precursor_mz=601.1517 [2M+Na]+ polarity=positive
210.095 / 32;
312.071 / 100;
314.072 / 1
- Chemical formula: C12H19NO3S2
- Fragment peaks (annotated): 312.071 C12H19NNaO3S2+, 210.095 C11H16NOS+
- Which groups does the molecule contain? amide, sulfone, thiophene
- Structure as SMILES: CCN(C(=O)c1cscc1C)C(C)CS(C)(=O)=O
- MS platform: Bruker timsTOF Pro 2
- Collision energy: 40 eV
- CCS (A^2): 224.9
